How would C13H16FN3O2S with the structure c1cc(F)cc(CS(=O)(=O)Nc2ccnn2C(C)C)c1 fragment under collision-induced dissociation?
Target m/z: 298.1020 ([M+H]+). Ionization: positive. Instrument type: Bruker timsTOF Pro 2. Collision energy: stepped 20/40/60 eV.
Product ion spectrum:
82.0394	50	C3H4N3+
83.0286	133
83.0474	50
96.0556	35
109.0449	999	C7H6F+
130.0072	515	C3H4N3OS+
132.0030	26
192.0937	140
256.0557	313	C10H11FN3O2S+
258.0531	23
298.1026	72	C13H17FN3O2S+
CCS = 162.4
